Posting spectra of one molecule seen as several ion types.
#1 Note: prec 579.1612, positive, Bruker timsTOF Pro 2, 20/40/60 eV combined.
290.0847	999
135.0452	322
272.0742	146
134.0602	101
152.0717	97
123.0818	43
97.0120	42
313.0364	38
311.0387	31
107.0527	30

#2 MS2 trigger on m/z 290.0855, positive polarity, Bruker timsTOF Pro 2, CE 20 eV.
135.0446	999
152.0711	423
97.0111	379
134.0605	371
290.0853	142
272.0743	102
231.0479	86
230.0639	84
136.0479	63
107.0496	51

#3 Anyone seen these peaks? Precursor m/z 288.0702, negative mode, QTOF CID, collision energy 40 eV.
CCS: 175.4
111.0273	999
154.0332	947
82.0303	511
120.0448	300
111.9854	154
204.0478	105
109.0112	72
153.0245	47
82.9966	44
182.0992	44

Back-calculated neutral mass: 289.0770 from 579.1612 as [2M+H]+, 289.0782 from 290.0855 as [M+H]+, 289.0775 from 288.0702 as [M-H]-.
1. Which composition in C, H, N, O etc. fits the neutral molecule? C15H15NO3S
2. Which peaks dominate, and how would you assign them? from the [2M+H]+ precursor, 290.0847 C15H16NO3S+; 272.0742 C15H14NO2S+; 152.0717 C8H10NO2+; 135.0452 C8H7O2+; 134.0602 C8H8NO+
3. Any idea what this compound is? 4-{[3-(thiophen-2-yl)propanamido]methyl}benzoic acid
4. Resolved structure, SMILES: N(Cc1ccc(C(=O)O)cc1)C(=O)CCc1cccs1
